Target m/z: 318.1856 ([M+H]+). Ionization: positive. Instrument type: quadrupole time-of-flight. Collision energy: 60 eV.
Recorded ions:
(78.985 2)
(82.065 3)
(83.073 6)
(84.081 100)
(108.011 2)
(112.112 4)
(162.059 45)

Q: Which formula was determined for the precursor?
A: C14H28N3O3S+
Q: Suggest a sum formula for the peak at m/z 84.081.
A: C5H10N+
Q: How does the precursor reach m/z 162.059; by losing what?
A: C8H16N2O
Q: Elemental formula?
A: C14H27N3O3S
Q: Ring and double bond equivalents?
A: 3
Q: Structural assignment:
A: CC(N)C1CCCN(C(=O)C2CCCCN2S(C)(=O)=O)C1
